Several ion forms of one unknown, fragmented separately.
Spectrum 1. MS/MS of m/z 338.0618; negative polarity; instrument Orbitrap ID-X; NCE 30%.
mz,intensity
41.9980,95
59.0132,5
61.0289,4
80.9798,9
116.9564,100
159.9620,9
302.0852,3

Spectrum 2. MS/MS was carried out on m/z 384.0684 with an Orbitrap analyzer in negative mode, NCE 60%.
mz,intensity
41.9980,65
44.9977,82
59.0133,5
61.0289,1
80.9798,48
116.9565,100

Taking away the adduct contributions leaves 339.0691 from 338.0618 as [M-H]-, 339.0702 from 384.0684 as [M+HCOO]-.
{"formula": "C16H18ClNO3S", "fragments": "from the [M-H]- precursor, 159.9620 C5H3ClNOS-, 116.9564 C4H2ClS-, 80.9798 C4HS-, 59.0132 C2H3O2-, 41.9980 CNO-", "smiles": "OCCOC(CNC(=O)c1ccc(Cl)s1)c1ccc(C)cc1"}
